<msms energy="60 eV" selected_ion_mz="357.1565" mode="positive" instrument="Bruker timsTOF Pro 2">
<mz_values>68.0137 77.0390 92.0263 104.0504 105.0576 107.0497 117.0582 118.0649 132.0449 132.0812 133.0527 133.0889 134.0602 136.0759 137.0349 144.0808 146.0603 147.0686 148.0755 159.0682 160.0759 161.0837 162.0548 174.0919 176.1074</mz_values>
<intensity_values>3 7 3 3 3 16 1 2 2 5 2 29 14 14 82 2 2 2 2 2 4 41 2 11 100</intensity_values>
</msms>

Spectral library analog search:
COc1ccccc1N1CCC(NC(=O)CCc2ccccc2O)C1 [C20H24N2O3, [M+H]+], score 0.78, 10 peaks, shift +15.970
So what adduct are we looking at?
[M+H]+
Candidate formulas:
C10H22ClFN8O3 (+1.4 ppm), C18H20N4O4 (+2.2 ppm), C16H25FN4S2 (-3.5 ppm), C13H21ClN8O2 (+4.6 ppm), C15H30ClO5P (-7.6 ppm); 68 CHNOPSFCl formulas within 10 ppm
Molecular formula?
C18H20N4O4
Fragmentation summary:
176.1074 C11H14NO+; 174.0919 C11H12NO+; 161.0837 C8H9N4+; 137.0349 C6H5N2O2+; 136.0759 C8H10NO+; 134.0602 C8H8NO+; 133.0889 C9H11N+; 107.0497 C7H7O+
Candidate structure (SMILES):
COc1cccc(N2CCCC(NC(=O)c3cc4n(n3)CCO4)C2=O)c1
